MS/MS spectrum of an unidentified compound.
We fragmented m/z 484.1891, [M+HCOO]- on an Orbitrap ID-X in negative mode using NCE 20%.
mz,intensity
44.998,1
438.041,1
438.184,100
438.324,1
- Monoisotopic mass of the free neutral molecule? 439.1907
- The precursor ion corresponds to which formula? C25H27FN3O6-
- Interpreted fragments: 438.184 C24H25FN3O4-
- Detected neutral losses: CH2O2 (formic acid from the adduct) to 438.184
- Formula: C24H26FN3O4
- Candidate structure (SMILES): O1CCOc2cc3c(cc21)C(C)N(C(=O)Nc1ccc(F)c(C(N)=O)c1)CC31CCCC1
